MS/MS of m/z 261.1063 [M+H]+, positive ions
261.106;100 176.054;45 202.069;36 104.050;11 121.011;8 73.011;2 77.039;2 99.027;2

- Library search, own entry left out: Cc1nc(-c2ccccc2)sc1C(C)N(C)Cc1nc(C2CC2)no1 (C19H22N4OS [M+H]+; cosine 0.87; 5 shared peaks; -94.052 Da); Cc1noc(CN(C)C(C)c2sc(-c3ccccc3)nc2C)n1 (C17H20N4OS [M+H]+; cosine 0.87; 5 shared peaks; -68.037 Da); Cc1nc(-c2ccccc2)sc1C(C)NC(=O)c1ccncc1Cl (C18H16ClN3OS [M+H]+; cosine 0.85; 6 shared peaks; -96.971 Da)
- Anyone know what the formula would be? C14H16N2OS
- Composition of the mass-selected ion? C14H17N2OS+
- Fragment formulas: 202.069 C12H12NS+; 176.054 C10H10NS+
- Which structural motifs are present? amide; benzene ring; thiazole
- Structure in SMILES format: CC(=O)NC(C)c1sc(-c2ccccc2)nc1C
- Can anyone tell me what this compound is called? N-[1-(4-methyl-2-phenyl-1,3-thiazol-5-yl)ethyl]acetamide
- Instrument: Bruker timsTOF Pro 2
- Which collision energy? stepped 20/40/60 eV
- CCS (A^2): 160.1
